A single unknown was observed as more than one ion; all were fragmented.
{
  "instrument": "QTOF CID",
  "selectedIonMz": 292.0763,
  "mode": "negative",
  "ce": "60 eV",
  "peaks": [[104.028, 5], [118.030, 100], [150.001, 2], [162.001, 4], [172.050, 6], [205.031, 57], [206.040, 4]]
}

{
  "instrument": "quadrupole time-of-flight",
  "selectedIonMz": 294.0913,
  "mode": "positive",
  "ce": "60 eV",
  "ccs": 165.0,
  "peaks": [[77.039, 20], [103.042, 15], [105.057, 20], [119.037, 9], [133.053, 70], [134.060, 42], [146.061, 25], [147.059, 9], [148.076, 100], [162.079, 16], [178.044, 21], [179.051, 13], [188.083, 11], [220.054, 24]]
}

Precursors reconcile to 293.0836 from 292.0763 as [M-H]-, 293.0840 from 294.0913 as [M+H]+.
1. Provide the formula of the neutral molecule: C13H15N3O3S
2. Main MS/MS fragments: from the [M+H]+ precursor, 220.054 C10H10N3OS+, 188.083 C10H10N3O+, 178.044 C8H8N3S+, 77.039 C6H5+
3. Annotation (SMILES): COc1ccc(-c2nnc(SC(C)C(=O)O)n2C)cc1
4. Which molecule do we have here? 2-{[5-(4-methoxyphenyl)-4-methyl-4H-1,2,4-triazol-3-yl]sulfanyl}propanoic acid
